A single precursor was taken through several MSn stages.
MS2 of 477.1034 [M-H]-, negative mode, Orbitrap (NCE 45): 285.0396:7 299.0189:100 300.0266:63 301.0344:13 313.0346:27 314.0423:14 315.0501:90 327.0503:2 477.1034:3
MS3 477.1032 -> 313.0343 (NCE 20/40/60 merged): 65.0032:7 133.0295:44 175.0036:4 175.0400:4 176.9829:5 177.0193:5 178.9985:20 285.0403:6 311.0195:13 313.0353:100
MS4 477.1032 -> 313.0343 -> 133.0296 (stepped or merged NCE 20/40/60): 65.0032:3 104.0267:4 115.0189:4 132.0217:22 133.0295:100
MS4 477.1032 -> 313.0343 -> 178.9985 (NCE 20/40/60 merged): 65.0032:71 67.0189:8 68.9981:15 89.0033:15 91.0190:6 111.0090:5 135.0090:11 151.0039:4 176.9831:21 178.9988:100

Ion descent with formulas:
C22H21O12- -(C6H12O5)-> C16H9O7-
1. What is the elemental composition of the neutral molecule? C22H22O12
2. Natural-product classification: Shikimates and Phenylpropanoids / Flavonoids
3. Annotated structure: COc1c(OC2OC(CO)C(O)C(O)C2O)cc2oc(-c3ccc(O)c(O)c3)cc(=O)c2c1O
4. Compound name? Nepitrin
